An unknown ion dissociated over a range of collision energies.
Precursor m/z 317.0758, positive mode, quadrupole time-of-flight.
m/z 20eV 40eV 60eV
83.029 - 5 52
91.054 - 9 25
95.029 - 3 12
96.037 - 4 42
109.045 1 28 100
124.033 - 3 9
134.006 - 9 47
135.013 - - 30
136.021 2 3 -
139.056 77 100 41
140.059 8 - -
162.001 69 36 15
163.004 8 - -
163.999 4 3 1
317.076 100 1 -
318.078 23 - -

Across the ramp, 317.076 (C16H14FN2O2S+) is the base peak at the low end and 109.045 (C7H6F+) at the high end.
What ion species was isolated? [M+H]+
What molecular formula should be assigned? C16H13FN2O2S
Can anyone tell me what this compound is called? N-[(3-fluoro-5-methoxyphenyl)methyl]-1,3-benzothiazole-6-carboxamide
What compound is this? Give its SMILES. COc1cc(F)cc(CNC(=O)c2ccc3ncsc3c2)c1
